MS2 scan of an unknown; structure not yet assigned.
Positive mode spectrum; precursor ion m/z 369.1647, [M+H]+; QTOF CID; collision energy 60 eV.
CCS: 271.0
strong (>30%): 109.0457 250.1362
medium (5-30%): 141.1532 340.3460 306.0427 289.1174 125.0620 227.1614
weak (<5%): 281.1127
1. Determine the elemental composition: C18H25FN2O3S
2. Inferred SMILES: CCCCS(=O)(=O)N1CCCC1C(=O)NC1CCc2cc(F)ccc21
3. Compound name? 1-(butane-1-sulfonyl)-N-(5-fluoro-2,3-dihydro-1H-inden-1-yl)pyrrolidine-2-carboxamide
